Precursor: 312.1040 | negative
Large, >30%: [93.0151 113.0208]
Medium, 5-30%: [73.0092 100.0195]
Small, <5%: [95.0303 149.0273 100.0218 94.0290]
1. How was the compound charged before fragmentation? [M-H]-
2. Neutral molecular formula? C15H17F2NO4
3. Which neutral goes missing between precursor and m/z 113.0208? C9H13NO4
4. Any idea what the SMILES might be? O=C(O)CCN(Cc1cccc(F)c1F)C(=O)C1CCCO1
5. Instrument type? Bruker timsTOF Pro 2
6. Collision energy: 60 eV
7. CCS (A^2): 172.1
